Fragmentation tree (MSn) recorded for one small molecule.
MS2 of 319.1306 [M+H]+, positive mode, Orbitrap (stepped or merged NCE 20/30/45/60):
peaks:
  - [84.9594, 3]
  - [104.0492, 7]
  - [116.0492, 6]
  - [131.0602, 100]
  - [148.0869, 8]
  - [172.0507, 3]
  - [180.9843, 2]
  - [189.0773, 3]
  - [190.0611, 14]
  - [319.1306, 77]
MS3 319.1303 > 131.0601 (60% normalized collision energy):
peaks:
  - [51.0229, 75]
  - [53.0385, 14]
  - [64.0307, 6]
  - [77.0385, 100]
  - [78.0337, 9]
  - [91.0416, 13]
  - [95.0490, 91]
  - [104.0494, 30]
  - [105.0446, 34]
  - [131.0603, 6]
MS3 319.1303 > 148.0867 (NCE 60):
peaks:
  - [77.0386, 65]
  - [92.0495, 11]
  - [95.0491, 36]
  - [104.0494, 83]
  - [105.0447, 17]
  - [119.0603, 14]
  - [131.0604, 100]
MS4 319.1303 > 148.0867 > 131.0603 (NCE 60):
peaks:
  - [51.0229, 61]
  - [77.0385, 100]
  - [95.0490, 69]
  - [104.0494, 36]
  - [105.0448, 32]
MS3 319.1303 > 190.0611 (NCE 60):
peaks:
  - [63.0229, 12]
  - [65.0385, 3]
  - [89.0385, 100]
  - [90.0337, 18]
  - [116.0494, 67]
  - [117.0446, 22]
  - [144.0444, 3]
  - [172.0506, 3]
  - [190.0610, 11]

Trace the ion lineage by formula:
C17H15N6O+ -(C9H8N4O)-> C8H7N2+
C17H15N6O+ -(C9H5N3O)-> C8H10N3+ -(H3N)-> C8H7N2+
Question: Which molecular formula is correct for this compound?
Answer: C17H14N6O
Question: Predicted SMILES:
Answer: O=C(NCc1nc2ccccc2[nH]1)c1cc(-c2ccncc2)n[nH]1
